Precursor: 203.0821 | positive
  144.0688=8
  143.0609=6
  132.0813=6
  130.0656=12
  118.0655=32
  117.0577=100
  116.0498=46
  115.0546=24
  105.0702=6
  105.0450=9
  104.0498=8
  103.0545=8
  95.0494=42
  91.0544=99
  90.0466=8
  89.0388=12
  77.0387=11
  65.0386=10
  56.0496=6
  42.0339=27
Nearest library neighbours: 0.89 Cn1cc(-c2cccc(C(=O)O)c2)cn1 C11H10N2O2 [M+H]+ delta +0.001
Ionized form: [M+H]+
Neutral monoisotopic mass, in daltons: 202.0742
Anyone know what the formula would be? C11H10N2O2
Product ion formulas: 144.0688 C9H8N2+, 143.0609 C9H7N2+, 77.0387 C6H5+
Give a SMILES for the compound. c1(-c2ccccc2)c(C(=O)O)cnn1C
Instrument: Orbitrap ID-X
Collision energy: NCE 60%
